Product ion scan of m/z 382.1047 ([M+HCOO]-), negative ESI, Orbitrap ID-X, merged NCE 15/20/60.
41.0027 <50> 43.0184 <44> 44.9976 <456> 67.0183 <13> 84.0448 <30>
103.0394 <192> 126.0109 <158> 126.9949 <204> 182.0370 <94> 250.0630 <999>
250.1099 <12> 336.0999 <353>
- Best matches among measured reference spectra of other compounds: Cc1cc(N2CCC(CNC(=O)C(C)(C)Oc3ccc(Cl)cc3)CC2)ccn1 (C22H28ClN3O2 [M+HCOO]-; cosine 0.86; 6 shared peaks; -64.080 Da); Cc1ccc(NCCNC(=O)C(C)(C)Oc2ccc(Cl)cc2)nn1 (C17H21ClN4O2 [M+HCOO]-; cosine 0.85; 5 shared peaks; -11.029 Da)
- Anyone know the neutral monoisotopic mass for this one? 337.1081
- Identify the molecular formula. C17H20ClNO4
- Exercise: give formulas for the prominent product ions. 336.0999 C17H19ClNO4-, 250.0630 C13H13ClNO2-, 182.0370 C9H9ClNO-, 126.9949 C6H4ClO-, 41.0027 C2HO-
- Molecular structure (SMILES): CC(C)(Oc1ccc(Cl)cc1)C(=O)NCCC(O)c1ccco1
